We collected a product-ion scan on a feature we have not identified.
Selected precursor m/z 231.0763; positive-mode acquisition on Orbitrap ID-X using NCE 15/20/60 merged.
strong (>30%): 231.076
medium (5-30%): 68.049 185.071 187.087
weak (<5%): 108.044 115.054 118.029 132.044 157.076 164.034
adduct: [M+H]+
neutral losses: CO2 (carbon dioxide) to 187.087; CH2O2 (formic acid (or H2O + CO)) to 185.071
formula: C12H10N2O3
groups: carboxylic acid, benzene ring, pyrimidine
smiles: O=C(O)c1ccc2c(=O)n3c(nc2c1)CCC3
